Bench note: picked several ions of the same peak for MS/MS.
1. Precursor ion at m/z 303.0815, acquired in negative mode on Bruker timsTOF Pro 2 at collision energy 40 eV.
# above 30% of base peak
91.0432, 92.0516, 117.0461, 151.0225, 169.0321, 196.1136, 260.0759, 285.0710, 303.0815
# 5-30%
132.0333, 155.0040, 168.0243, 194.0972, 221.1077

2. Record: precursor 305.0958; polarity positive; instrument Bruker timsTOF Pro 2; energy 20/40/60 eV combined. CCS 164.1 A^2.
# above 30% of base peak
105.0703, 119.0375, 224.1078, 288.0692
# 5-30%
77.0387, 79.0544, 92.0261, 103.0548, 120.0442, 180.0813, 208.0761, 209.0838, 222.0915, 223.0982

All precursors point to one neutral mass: 304.0888 from 303.0815 as [M-H]-, 304.0885 from 305.0958 as [M+H]+.
Question: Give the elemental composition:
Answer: C15H16N2O3S
Question: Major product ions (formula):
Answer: from the [M-H]- precursor, 285.0710 C15H13N2O2S-, 260.0759 C14H14NO2S-, 151.0225 C8H7OS-, 117.0461 C7H5N2-, 92.0516 C6H6N-
Question: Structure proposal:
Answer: N(c1ccccc1C(N)=O)S(=O)(=O)c1cc(C)ccc1C
Question: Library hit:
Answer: 2-(2,5-dimethylbenzenesulfonamido)benzamide
